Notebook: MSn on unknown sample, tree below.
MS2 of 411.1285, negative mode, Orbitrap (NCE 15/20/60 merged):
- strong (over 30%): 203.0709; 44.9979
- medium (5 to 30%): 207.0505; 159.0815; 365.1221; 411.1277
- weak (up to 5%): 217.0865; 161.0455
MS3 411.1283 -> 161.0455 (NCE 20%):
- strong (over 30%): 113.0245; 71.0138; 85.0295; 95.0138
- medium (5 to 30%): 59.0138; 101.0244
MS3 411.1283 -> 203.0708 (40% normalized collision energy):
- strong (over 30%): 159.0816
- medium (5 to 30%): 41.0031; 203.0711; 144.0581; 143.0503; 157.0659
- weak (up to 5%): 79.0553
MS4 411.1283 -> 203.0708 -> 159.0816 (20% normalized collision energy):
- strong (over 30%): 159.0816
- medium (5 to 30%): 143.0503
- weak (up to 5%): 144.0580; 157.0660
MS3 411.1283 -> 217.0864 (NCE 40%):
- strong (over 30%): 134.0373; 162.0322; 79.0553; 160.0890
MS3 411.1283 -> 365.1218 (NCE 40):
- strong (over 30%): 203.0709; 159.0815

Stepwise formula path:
C19H23O10- -(C13H14O5)-> C6H9O5-
C19H23O10- -(C7H12O7)-> C12H11O3- -(CO2)-> C11H11O-
C19H23O10- -(C6H10O7)-> C13H13O3-
C19H23O10- -(CH2O2)-> C18H21O8-
1. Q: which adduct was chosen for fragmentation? [M+HCOO]-
2. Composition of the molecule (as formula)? C18H22O8
3. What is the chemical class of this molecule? Organic oxygen compounds > Organooxygen compounds > Carbohydrates and carbohydrate conjugates
4. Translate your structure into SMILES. C=C(C)C1Cc2cc(C(=O)OC3OC(CO)C(O)C(O)C3O)ccc2O1
